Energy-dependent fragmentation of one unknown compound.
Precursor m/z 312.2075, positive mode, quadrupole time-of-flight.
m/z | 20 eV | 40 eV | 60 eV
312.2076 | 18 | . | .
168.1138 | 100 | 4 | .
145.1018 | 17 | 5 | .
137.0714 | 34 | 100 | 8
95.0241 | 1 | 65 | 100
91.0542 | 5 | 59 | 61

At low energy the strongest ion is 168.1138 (C8H14N3O+), but at high energy 95.0241 (C4H3N2O+) outgrows it.
{"adduct": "[M+H]+", "fragments": "168.1138 C8H14N3O+; 145.1018 C11H13+; 137.0714 C7H9N2O+; 95.0241 C4H3N2O+; 91.0542 C7H7+", "formula": "C19H25N3O", "smiles": "C(=O)(c1ccn(C(C)C)n1)N(C)C1CCCC1c1ccccc1", "name": "N-methyl-N-(2-phenylcyclopentyl)-1-(propan-2-yl)-1H-pyrazole-3-carboxamide"}
